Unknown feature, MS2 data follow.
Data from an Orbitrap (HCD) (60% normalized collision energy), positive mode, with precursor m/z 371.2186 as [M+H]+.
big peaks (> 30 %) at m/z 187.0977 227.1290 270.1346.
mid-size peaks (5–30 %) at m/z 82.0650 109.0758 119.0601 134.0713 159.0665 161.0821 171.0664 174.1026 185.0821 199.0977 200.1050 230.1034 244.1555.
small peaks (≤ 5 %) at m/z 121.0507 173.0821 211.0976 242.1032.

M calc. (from [M+H]+): 371.2186 - 1.0073 = 370.2113 Da
My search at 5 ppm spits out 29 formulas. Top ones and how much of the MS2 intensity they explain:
C15H31FN2O7 -0.6 ppm, 50%
C19H26N6O2 -1.1 ppm, 100%
C14H27ClN10 +1.2 ppm, 54%
C10H28FN10O2P -1.4 ppm, 83%
C16H35FN2O2S2 -2.9 ppm, 47%
Given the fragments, C19H26N6O2 is the most plausible formula (-1.1 ppm; RDBE 10).
Fragment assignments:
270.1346 C14H16N5O+, loss of C5H11NO
244.1555 C13H18N5+, loss of C6H9NO2
230.1034 C11H12N5O+, loss of C8H15NO
227.1290 C13H15N4+, loss of C6H12N2O2
187.0977 C10H11N4+, loss of C9H16N2O2
161.0821 C8H9N4+, loss of C11H18N2O2
82.0650 C5H8N+, loss of C14H19N5O2
Pieces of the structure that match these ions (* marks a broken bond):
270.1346 *C(=O)N1CCC(c2nnc3ccc(C4CC4)nn23)CC1
244.1555 *N1CCC(c2nnc3ccc(C4CC4)nn23)CC1
230.1034 *C(=O)N1CCC(c2nnc3ccc(*)nn23)CC1
227.1290 *CCC(CC*)c1nnc2ccc(C3CC3)nn12
Compound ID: 4-{6-cyclopropyl-[1,2,4]triazolo[4,3-b]pyridazin-3-yl}-N-(oxan-4-yl)piperidine-1-carboxamide; molecular formula C19H26N6O2; SMILES O=C(NC1CCOCC1)N1CCC(c2nnc3ccc(C4CC4)nn23)CC1
